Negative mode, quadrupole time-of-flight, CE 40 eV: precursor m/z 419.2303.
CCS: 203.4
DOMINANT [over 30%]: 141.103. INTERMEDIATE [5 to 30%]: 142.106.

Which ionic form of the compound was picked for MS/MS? [M+HCOO]-. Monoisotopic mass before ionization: 374.2318. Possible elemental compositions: C20H30N4O3 (+0.8 ppm), C13H30N10OS (-1.0 ppm), C20H38O2S2 (+2.1 ppm), C17H31FN4O4 (-2.2 ppm), C18H29F3N4O (+7.4 ppm); 32 CHNOPSFCl formulas within 10 ppm. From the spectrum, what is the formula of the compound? C20H30N4O3. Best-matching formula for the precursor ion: C21H31N4O5-. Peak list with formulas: 141.103 C7H13N2O-. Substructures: amide, methoxy, aniline nitrogen, urea, benzene ring, piperidine, pyrrolidine. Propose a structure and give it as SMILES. c1(OC)ccccc1N1CCC(CNC(=O)N2CCCC(CC(N)=O)C2)C1.
